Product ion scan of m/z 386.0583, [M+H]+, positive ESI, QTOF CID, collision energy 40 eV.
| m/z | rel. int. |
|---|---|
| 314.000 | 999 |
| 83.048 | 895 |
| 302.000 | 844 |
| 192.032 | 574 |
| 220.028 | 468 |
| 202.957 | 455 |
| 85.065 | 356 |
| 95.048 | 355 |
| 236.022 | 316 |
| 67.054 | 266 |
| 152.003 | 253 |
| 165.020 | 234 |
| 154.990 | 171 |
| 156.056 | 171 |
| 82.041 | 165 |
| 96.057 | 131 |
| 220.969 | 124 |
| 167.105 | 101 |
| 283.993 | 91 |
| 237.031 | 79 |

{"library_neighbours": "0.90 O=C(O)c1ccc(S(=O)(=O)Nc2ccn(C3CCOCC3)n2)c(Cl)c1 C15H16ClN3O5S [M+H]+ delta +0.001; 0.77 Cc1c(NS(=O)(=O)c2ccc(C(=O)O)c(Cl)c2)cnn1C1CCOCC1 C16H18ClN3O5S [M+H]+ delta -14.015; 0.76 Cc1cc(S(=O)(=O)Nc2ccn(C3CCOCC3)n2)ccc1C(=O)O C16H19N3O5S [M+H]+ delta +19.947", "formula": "C15H16ClN3O5S", "fragments": "314.000 C11H9ClN3O4S+; 302.000 C10H9ClN3O4S+; 83.048 C5H7O+", "smiles": "O=C(O)c1ccc(S(=O)(=O)Nc2ccn(C3CCOCC3)n2)cc1Cl", "name": "2-chloro-4-{[1-(oxan-4-yl)-1H-pyrazol-3-yl]sulfamoyl}benzoic acid"}
